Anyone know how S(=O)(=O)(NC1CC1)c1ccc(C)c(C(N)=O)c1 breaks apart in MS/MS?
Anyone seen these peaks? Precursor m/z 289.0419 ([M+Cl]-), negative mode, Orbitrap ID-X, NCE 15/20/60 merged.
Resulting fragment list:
```
41.998 31 = CNO-
63.962 8 = O2S-
134.060 11
253.064 100
289.040 40
```
